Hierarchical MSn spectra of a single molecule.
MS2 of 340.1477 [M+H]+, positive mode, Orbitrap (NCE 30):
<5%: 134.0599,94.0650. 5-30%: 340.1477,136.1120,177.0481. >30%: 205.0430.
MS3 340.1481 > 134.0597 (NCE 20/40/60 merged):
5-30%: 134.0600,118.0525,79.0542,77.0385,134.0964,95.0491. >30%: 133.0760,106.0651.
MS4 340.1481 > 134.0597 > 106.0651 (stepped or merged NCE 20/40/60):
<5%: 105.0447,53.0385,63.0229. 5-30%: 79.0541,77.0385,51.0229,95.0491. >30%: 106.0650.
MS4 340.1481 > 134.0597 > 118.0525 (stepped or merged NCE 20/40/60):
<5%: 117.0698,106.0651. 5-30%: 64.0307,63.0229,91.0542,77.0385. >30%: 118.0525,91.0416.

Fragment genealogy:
C19H22N3OS+ -(C11H14N2S)-> C8H8NO+ -(CO)-> C7H8N+
{"formula": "C19H21N3OS", "smiles": "c1(N(C(=O)CSc2nc3c(C)cccc3[nH]2)C(C)C)ccccc1"}
